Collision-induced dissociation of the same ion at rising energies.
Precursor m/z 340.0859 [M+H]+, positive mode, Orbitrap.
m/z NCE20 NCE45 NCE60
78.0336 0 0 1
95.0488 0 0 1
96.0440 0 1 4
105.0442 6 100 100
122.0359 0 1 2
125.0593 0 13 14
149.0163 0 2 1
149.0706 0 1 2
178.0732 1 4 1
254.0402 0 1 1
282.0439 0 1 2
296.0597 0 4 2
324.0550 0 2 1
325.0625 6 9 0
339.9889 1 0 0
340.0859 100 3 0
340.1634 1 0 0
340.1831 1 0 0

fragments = 125.0593 C7H9O2+
formula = C16H13N5O2S
smiles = c1(-c2nn3c(-c4ccccn4)nnc3s2)cc(OC)cc(OC)c1
